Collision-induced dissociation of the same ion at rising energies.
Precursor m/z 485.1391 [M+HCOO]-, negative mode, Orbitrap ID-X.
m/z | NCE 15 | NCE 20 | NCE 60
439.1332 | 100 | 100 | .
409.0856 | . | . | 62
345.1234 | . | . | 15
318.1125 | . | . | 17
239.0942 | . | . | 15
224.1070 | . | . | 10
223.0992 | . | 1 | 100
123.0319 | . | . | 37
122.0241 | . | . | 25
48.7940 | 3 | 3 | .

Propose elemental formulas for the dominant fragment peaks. 439.1332 C23H23N2O5S-; 409.0856 C21H17N2O5S-
Molecular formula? C23H24N2O5S
What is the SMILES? COc1ccc(OC)c(NS(=O)(=O)c2ccc(NC(=O)CCc3ccccc3)cc2)c1
